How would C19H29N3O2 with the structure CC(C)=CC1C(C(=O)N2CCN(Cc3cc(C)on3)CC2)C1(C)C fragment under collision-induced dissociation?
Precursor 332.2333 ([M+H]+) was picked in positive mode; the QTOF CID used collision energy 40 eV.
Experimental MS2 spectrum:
81.0700 (100) <C6H9+>, 123.1172 (98) <C9H15+>, 99.0919 (78) <C5H11N2+>, 182.1291 (40) <C9H16N3O+>, 95.0859 (24) <C7H11+>, 109.0650 (16) <C7H9O+>, 79.0545 (16) <C6H7+>, 151.1121 (13) <C10H15O+>, 109.1013 (9) <C8H13+>, 67.0545 (7) <C5H7+>, 105.0702 (7) <C8H9+>, 121.1018 (6) <C9H13+>
Ion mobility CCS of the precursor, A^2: 193.8
